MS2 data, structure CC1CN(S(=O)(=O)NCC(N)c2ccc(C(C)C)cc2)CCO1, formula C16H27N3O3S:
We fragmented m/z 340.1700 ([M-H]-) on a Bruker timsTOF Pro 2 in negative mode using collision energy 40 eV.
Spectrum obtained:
BEGIN PEAKS
{63.963, 11} [O2S-]
{64.971, 17} [HO2S-]
{91.982, 17} [CH2NO2S-]
{135.022, 4}
{164.038, 100} [C5H10NO3S-]
{340.169, 10} [C16H26N3O3S-]
END PEAKS
